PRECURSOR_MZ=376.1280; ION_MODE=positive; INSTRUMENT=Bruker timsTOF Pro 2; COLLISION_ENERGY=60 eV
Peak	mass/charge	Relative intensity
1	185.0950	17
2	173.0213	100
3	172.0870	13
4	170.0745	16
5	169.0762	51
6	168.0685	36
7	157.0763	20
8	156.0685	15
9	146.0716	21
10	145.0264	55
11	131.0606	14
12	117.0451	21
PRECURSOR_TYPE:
[M+H]+
Exact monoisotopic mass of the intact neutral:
375.1195
Neutral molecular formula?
C19H16F3N3O2
What's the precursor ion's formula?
C19H17F3N3O2+
Structure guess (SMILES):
O=C(Nc1ccc2[nH]c(C3CCCO3)nc2c1)c1ccccc1C(F)(F)F
